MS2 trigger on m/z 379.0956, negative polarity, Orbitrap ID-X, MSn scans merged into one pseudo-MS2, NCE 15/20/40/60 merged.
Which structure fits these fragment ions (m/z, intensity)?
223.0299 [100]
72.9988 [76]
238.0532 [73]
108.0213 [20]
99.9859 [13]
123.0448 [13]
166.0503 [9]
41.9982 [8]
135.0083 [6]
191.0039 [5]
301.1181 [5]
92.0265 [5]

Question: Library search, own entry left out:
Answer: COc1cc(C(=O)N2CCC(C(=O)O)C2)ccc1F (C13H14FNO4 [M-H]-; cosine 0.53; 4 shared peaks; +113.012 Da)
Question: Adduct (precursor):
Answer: [M-H]-
Question: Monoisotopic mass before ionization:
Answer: 380.1042
Question: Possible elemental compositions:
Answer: C17H17FN2O7 (+2.4 ppm), C17H20N2O6S (-3.5 ppm), C11H18F2N8OS2 (+4.1 ppm), C15H14F2N6O4 (-4.2 ppm), C14H22Cl2F4N2O (-4.4 ppm); 81 CHNOPSFCl formulas within 5 ppm
Question: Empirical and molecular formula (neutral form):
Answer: C17H20N2O6S
Question: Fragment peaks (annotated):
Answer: 238.0532 C11H12NO3S-; 166.0503 C8H8NO3-; 135.0083 C7H3O3-; 123.0448 C7H7O2-; 108.0213 C6H4O2-; 99.9859 C3H2NOS-; 72.9988 C2H3NS-; 41.9982 CNO-
Question: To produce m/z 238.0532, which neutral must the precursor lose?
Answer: C6H7NO3
Question: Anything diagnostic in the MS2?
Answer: 41.9982 = cyanate
Question: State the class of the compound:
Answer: Carboxylic acids and derivatives / Amino acids, peptides, and analogues
Question: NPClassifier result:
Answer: Amino acids and Peptides / β-lactams / Penicillins
Question: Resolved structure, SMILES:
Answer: COc1cccc(OC)c1C(=O)NC1C(=O)N2C1SC(C)(C)C2C(=O)O
Question: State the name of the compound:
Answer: methicillin
